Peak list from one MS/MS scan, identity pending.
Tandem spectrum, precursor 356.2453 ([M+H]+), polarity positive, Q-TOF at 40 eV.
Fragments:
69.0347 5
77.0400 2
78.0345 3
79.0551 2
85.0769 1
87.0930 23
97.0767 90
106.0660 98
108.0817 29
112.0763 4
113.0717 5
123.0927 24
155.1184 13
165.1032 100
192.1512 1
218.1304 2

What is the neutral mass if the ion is [M+H]+? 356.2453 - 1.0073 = 355.2380 Da.
The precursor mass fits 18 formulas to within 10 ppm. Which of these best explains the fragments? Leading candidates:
C17H30FN5O2 -0.9 ppm, 100%
C20H29N5O +2.3 ppm, 100%
C18H34N3O2P -2.4 ppm, 100%
Candidate C20H29N5O preferred (+2.3 ppm, RDBE 9); candidates such as C17H30FN5O2 achieve the same coverage only with more heteroatom kinds.
Top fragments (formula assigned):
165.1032 C9H13N2O+, loss of C11H17N3
123.0927 C7H11N2+, loss of C13H19N3O
108.0817 C7H10N+, loss of C13H20N4O
106.0660 C7H8N+, loss of C13H22N4O
97.0767 C5H9N2+, loss of C15H21N3O
Assign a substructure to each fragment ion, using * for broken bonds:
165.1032 *C(=O)CC(C)n1nc(C)cc1C
123.0927 *C(C)n1nc(C)cc1C
108.0817 *C(C)c1cccnc1
106.0660 *C(C)c1cccnc1
Confirmed: Cc1cc(C)n(C(C)CC(=O)N2CCN(C(C)c3cccnc3)CC2)n1 (C20H29N5O).
